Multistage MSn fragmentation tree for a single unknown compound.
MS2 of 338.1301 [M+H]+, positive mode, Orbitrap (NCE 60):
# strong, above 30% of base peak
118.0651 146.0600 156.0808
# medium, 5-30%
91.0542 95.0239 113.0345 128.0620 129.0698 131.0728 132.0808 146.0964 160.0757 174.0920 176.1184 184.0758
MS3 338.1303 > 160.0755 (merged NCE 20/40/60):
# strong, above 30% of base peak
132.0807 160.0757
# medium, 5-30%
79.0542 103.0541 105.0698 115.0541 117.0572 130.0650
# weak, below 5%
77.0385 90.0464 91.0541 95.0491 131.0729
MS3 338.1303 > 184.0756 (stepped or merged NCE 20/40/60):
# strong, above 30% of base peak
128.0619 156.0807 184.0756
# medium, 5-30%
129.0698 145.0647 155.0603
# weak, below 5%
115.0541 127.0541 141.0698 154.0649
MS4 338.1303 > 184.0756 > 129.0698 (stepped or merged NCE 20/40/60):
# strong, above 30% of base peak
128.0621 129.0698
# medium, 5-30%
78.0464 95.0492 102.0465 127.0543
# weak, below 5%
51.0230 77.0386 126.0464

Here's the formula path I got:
C19H17FN3O2+ -(C9H7FN2O)-> C10H10NO+
C19H17FN3O2+ -(C7H7FN2O)-> C12H10NO+ -(C2HNO)-> C10H9+
{"formula": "C19H16FN3O2", "smiles": "O=C1Cc2cc(CCCc3nc(-c4ccc(F)cc4)no3)ccc2N1"}
